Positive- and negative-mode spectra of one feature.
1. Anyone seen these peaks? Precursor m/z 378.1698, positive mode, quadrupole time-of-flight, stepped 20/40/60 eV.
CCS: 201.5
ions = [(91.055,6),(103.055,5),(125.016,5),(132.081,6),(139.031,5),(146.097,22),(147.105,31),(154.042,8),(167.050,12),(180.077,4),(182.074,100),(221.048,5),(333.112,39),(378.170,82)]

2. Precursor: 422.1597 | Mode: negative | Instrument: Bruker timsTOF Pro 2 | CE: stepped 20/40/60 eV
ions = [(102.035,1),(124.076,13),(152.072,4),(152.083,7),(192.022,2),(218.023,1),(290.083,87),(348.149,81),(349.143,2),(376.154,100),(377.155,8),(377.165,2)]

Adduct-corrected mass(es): 377.1625 from 378.1698 as [M+H]+; 377.1615 from 422.1597 as [M+HCOO]-.
formula	C18H24ClN5O2
fragments	from the [M+HCOO]- precursor, 376.154 C18H23ClN5O2-; 152.083 C7H10N3O-
smiles	CN(C)CC(NC(=O)c1cn(C2CCOCC2)nn1)c1ccc(Cl)cc1
